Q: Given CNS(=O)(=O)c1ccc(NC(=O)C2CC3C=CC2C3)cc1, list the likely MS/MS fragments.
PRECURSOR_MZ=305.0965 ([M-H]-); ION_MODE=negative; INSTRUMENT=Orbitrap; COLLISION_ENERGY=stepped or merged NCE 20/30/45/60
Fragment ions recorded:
```
94.0294 2
122.0244 13
145.0531 26
146.0608 21
161.0479 15
185.0388 8
239.0495 100
305.0959 77
```
